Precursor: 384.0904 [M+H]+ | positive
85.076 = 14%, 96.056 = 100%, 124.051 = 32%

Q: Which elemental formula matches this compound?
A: C15H18ClN5O3S
Q: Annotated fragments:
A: 124.051 C5H6N3O+; 96.056 C4H6N3+; 85.076 C4H9N2+
Q: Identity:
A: 1-[4-(4-chlorobenzenesulfonyl)piperazin-1-yl]-3-(4H-1,2,4-triazol-3-yl)propan-1-one
Q: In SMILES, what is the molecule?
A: O=C(CCc1nnc[nH]1)N1CCN(S(=O)(=O)c2ccc(Cl)cc2)CC1
Q: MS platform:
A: Bruker timsTOF Pro 2
Q: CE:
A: 60 eV
Q: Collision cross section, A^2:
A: 183.1
